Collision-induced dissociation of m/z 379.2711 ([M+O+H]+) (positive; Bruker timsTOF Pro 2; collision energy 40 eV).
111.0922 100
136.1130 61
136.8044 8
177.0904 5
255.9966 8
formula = C20H34N4O2
fragments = 136.1130 C9H14N+, 111.0922 C6H11N2+
groups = secondary amine, tertiary amine, piperidine
smiles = CC(C)c1noc(C(NC2CCN(CC3CC3)CC2)C2CCOCC2)n1
name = 1-(cyclopropylmethyl)-N-[(oxan-4-yl)[3-(propan-2-yl)-1,2,4-oxadiazol-5-yl]methyl]piperidin-4-amine
